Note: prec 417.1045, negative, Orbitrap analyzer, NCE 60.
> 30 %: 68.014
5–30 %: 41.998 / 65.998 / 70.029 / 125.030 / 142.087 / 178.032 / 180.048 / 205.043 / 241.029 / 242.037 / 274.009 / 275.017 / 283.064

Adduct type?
[M-H]-
Formula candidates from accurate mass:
C21H23ClN2O3S (0.0 ppm), C14H14F4N8O3 (-1.7 ppm), C10H23Cl2F3N6O4 (+1.9 ppm), C9H23ClF3N6O5P (+2.3 ppm), C19H19F5N2OS (-4.9 ppm); 117 CHNOPSFCl formulas within 5 ppm
Which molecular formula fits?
C21H23ClN2O3S
Fragmentation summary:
274.009 C14H9ClNOS-; 178.032 C9H8NOS-; 70.029 C3H4NO-; 68.014 C3H2NO-; 41.998 CNO-
Are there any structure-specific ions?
41.998 = cyanate
Enter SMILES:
Cc1sc2c(c1C)C(c1ccc(Cl)cc1)=NC(CC(=O)OC(C)(C)C)C(=O)N2
